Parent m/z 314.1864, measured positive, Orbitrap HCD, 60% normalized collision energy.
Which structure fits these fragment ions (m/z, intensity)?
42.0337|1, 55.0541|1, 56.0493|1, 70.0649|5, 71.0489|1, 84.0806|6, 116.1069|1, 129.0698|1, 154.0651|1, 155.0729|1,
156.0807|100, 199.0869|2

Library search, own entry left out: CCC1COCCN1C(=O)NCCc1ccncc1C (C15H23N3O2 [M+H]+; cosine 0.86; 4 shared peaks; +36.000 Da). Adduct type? [M+H]+. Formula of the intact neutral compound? C18H23N3O2. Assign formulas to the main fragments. 156.0807 C11H10N+; 84.0806 C5H10N+; 70.0649 C4H8N+. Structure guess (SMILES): COC1CCN(C(=O)NCCc2cccc3cccnc23)CC1.
